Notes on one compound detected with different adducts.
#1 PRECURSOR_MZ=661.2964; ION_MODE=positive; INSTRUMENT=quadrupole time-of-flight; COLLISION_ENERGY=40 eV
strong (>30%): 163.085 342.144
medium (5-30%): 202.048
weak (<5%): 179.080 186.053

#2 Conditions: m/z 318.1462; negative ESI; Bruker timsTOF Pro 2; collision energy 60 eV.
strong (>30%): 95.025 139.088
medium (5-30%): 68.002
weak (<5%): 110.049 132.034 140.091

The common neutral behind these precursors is 319.1536 from 661.2964 as [2M+Na]+, 319.1535 from 318.1462 as [M-H]-.
Question: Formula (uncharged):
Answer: C16H21N3O4
Question: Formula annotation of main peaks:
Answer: from the [2M+Na]+ precursor, 342.144 C16H21N3NaO4+
Question: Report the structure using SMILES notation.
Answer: CCC(CC)C(=O)Nc1nonc1-c1ccc(OC)c(OC)c1
